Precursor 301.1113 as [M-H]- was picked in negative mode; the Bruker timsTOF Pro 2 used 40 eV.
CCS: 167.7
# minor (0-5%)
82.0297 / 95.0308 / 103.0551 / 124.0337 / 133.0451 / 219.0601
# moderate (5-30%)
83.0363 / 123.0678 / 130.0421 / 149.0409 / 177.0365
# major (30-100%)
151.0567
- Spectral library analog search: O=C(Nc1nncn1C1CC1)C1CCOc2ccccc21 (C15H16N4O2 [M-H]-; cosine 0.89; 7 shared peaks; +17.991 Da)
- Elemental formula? C15H15FN4O2
- Functional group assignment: amide; benzene ring; aryl fluoride
- Suggested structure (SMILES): O=C(Nc1nncn1C1CC1)C1CCOc2c(F)cccc21
